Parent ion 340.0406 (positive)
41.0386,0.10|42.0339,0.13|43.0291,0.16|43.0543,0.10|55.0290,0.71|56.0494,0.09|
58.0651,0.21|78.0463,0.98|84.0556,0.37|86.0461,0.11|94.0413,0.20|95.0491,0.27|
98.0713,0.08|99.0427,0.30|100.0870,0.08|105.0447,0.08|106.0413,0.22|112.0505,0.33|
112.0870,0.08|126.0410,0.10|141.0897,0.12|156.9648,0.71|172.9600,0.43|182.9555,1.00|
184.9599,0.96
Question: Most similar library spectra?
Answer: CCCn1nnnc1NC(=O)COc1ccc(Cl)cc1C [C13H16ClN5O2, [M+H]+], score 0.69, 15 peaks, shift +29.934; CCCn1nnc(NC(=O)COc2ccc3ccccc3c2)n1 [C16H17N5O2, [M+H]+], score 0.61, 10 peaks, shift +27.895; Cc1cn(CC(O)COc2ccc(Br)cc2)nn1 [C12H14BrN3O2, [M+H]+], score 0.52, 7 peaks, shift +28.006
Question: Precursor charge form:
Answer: [M+H]+
Question: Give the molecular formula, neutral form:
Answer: C12H14BrN5O2
Question: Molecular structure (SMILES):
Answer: CCCn1nnnc1NC(=O)COc1ccc(Br)cc1
Question: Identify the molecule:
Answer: 2-(4-bromophenoxy)-N-(1-propyl-1H-tetraazol-5-yl)acetamide
Question: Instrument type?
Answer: Orbitrap ID-X
Question: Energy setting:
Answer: 60% (normalized)
